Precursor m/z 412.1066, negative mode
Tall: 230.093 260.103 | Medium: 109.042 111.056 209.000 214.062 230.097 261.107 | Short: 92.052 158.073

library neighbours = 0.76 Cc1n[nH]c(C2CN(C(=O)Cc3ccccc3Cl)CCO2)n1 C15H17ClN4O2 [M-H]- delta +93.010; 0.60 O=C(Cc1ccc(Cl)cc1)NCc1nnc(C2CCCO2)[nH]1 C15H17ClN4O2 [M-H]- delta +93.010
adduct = [M-H]-
formula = C21H20ClN3O4
precursor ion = C21H19ClN3O4-
fragments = 260.103 C13H14N3O3-, 230.093 C12H12N3O2-, 214.062 C11H8N3O2-, 209.000 C10H6ClO3-, 111.056 C5H7N2O-
rdbe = 13
groups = ester, amide, benzene ring, pyrazole, aryl chloride
smiles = Cc1c(NC(=O)COC(=O)Cc2ccc(Cl)cc2)c(=O)n(-c2ccccc2)n1C
instrument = Bruker timsTOF Pro 2
collision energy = 20/40/60 eV combined
ccs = 202.1
